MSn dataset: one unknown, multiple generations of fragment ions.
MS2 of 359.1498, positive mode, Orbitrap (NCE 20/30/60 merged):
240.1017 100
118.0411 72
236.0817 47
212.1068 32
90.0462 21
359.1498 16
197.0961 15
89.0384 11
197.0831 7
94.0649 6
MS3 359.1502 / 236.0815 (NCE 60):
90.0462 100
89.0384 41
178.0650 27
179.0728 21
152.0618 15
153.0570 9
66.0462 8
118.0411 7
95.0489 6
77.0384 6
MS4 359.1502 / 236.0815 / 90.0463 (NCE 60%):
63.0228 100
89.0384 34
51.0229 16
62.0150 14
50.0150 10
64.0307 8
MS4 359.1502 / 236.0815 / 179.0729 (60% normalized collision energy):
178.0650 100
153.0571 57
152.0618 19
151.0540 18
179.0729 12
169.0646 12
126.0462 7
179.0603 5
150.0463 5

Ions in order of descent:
C21H19N4O2+, minus C7H9NO gives C14H10N3O+, minus C7H4N3O gives C7H6+
C21H19N4O2+, minus C7H9NO gives C14H10N3O+, minus CHN2O gives C13H9N+
{"adduct": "[M+H]+", "formula": "C21H18N4O2", "smiles": "COc1ccccc1NC(=O)c1ccc(Cn2nnc3ccccc32)cc1"}
